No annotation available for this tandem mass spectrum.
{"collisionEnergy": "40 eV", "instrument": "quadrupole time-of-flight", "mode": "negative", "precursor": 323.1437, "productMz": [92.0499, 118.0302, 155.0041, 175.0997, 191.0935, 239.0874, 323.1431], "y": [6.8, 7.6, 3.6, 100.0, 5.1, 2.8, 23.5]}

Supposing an [M-H]- ion, M works out to 323.1437 + 1.0073 = 324.1510 Da.
formula_candidates=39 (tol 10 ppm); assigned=C16H24N2O3S; error=+0.7 ppm; rdbe=6
Fragments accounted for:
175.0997 C11H13NO-, loss of C5H10NO2S
155.0041 C6H5NO2S-, loss of C10H18NO
118.0302 C7H4NO-, loss of C9H19NO2S
92.0499 C6H6N-, loss of C10H17NO3S
Output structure CC(C)CC(=O)Nc1ccc(S(=O)(=O)NC2CCCC2)cc1, formula C16H24N2O3S.
